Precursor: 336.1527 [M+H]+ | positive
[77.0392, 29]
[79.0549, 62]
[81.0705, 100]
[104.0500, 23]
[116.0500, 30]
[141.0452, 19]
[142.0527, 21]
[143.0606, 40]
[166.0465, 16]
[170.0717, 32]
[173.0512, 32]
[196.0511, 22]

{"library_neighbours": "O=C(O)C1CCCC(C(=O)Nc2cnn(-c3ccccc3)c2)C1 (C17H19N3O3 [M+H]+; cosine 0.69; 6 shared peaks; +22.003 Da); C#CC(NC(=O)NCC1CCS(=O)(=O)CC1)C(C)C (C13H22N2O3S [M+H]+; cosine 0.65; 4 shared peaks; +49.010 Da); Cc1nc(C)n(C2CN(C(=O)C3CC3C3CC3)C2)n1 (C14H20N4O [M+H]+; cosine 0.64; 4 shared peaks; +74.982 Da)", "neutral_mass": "335.1445", "formula": "C17H19F2N3O2", "fragments": "196.0511 C11H6N3O+, 173.0512 C10H6FN2+, 170.0717 C10H8N3+, 143.0606 C9H7N2+, 81.0705 C6H9+", "smiles": "CCC1CCC(C(=O)Nc2cnn(-c3ccccc3)c2C(F)F)O1", "instrument": "Bruker timsTOF Pro 2", "collision_energy": "60 eV", "ccs": "179.3"}
